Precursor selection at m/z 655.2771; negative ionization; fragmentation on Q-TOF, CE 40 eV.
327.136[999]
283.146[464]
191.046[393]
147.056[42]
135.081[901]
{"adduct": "[2M-H]-", "formula": "C18H20N2O4", "fragments": "327.136 C18H19N2O4-, 283.146 C17H19N2O2-, 191.046 C9H7N2O3-, 147.056 C8H7N2O-, 135.081 C9H11O-", "smiles": "CC(C)c1ccccc1OCCNC(=O)c1ccc(C(=O)O)nc1", "name": "5-({2-[2-(propan-2-yl)phenoxy]ethyl}carbamoyl)pyridine-2-carboxylic acid"}
